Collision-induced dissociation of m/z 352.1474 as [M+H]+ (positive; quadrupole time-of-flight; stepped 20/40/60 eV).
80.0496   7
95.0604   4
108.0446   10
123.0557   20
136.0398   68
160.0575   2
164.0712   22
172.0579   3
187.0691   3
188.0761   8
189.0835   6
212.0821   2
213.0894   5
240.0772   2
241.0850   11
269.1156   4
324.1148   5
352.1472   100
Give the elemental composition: C17H19F2N3O3. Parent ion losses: C2H4 (ethylene) to 324.1148. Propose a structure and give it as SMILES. CCOc1nc(C)ccc1C(=O)NCc1ccnc(OCC(F)F)c1.
